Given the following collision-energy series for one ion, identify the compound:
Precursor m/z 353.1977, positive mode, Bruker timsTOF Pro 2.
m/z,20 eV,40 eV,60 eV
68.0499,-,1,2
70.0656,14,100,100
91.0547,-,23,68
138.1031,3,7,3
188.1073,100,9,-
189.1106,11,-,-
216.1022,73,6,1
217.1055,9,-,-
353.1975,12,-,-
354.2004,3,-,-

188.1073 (C12H14NO+) is most intense at low collision energy but is overtaken by 70.0656 (C4H8N+) at high collision energy.
ADDUCT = [M+H]+
FORMULA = C20H24N4O2
SMILES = c1ccccc1CC(=O)N1CCCC1C(=O)N1CCC(n2cccn2)C1
NAME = 2-phenyl-1-{2-[3-(1H-pyrazol-1-yl)pyrrolidine-1-carbonyl]pyrrolidin-1-yl}ethan-1-one
